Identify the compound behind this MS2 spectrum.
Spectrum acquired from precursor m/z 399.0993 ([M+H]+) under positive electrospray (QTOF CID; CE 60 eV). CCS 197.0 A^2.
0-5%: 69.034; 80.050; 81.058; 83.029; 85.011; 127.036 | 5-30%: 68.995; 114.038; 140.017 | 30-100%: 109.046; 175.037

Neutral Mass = 398.0912
Precursor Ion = C18H18F3N2O3S+
Fragments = 175.037 C8H6F3O+, 68.995 CF3+
Formula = C18H17F3N2O3S
Rdbe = 10
Groups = amide; benzene ring; thiophene; trifluoromethyl
Smiles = O(c1ccc(CNC(=O)c2sc(NC(=O)C3CC3)cc2C)cc1)C(F)(F)F
Name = 5-cyclopropaneamido-3-methyl-N-{[4-(trifluoromethoxy)phenyl]methyl}thiophene-2-carboxamide
